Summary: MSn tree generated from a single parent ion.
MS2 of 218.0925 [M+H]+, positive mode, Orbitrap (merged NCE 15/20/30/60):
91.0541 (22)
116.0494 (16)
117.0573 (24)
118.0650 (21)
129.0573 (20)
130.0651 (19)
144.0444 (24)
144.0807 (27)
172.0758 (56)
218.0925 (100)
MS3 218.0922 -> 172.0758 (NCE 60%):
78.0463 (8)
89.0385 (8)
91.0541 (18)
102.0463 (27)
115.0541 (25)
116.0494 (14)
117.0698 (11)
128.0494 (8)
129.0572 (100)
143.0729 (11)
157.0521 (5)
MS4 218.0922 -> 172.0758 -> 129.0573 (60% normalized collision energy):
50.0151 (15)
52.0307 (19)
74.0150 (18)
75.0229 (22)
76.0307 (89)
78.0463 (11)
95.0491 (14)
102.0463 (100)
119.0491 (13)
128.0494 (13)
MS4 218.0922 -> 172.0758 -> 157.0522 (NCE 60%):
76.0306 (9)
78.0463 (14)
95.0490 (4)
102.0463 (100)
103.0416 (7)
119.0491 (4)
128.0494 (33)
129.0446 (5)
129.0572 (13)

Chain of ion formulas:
C11H12N3O2+ -(H2N2O)-> C11H10NO+ -(C2H3O)-> C9H7N+
C11H12N3O2+ -(H2N2O)-> C11H10NO+ -(CH3)-> C10H7NO+
Formula: C11H11N3O2
Smiles: CCc1ccccc1-n1cc(C(=O)O)nn1
